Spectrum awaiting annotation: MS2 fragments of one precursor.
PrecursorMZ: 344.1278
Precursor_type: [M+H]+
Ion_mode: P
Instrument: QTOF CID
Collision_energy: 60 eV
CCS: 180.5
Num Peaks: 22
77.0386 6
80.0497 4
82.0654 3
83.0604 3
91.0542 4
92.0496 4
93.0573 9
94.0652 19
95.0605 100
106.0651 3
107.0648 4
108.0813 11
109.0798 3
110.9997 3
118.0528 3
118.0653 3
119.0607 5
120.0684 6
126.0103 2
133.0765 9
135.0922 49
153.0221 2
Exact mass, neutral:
343.1200
Looking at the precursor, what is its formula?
C17H19ClN5O+
What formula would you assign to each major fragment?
135.0922 C8H11N2+, 108.0813 C7H10N+, 95.0605 C5H7N2+, 94.0652 C6H8N+, 93.0573 C6H7N+
Calculated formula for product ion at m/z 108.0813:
C7H10N+
Proposed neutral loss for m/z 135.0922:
C9H8ClN3O
Key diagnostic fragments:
77.0386 = phenyl
Give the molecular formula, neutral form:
C17H18ClN5O
Hydrogen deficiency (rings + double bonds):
11
Q: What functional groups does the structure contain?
tertiary amine; benzene ring; pyrrolidine; pyrazole; aryl chloride
Structure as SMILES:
Cn1cc(C2CCCN2Cc2nc(-c3ccccc3Cl)no2)cn1
